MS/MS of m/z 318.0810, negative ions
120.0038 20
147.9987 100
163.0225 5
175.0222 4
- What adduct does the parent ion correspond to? [M-H]-
- Formula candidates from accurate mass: C14H11F2N5O2 (+0.6 ppm), C10H16F3NO7 (+1.2 ppm), C16H17NO4S (+1.4 ppm), C12H16F2N3O3P (-4.6 ppm), C13H15F2NO6 (+4.8 ppm); 57 CHNOPSFCl formulas within 10 ppm
- Deduce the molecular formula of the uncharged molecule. C16H17NO4S
- Name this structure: 3-cyclopropyl-2-[(6-methoxy-1-benzothiophen-2-yl)formamido]propanoic acid
- Tentative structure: COc1ccc2cc(C(=O)NC(CC3CC3)C(=O)O)sc2c1
- MS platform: Bruker timsTOF Pro 2
- CE: 60 eV
- CCS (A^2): 183.7
